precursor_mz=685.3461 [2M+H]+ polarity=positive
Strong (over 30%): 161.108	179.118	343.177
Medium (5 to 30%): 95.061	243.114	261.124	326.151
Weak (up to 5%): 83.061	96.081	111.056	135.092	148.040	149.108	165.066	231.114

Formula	C18H22N4O3
Fragments	343.177 C18H23N4O3+; 326.151 C18H20N3O3+; 243.114 C14H15N2O2+; 179.118 C10H15N2O+; 161.108 C10H13N2+
Groups	amide; alcohol; benzene ring; pyrazole
Smiles	C1CC(CO)(C(NC(=O)c2ccc(C(N)=O)cc2)c2cnn(C)c2)C1
Instrument	Bruker timsTOF Pro 2
Collision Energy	40 eV
Ccs	250.1
